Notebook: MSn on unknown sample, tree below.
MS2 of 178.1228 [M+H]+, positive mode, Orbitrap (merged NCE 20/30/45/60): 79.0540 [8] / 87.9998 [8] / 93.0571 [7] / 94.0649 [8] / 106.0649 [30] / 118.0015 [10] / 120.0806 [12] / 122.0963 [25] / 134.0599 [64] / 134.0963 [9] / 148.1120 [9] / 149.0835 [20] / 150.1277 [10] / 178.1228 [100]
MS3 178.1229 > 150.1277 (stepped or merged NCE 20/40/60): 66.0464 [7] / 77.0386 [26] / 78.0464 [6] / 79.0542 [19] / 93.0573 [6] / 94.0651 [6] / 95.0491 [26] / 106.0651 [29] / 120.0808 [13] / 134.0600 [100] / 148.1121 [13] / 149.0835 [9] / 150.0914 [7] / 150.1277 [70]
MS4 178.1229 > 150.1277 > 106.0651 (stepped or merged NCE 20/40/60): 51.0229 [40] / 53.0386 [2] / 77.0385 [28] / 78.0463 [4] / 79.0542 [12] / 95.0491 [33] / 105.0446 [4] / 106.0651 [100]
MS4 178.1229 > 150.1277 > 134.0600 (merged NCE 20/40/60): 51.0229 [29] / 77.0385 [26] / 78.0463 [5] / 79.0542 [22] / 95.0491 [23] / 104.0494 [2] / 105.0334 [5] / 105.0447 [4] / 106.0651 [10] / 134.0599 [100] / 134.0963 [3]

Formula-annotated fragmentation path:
C11H16NO+ -(CO)-> C10H16N+ -(C3H8)-> C7H8N+
Formula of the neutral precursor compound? C11H15NO. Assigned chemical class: Benzoyl derivatives. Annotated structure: CCN(CC)c1ccc(C=O)cc1. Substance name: 4-(Diethylamino)benzaldehyde.
